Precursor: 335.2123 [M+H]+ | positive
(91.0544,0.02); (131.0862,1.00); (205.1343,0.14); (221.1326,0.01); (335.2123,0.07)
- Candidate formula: C22H26N2O
- Identify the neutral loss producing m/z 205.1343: C10H10
- rdbe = 11
- Top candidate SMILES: c1ccc(CN2CC(CNCc3ccc4c(c3)CCC4)CC2=O)cc1
- Instrument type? Bruker timsTOF Pro 2
- Energy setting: 20 eV
- Collision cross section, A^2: 180.8
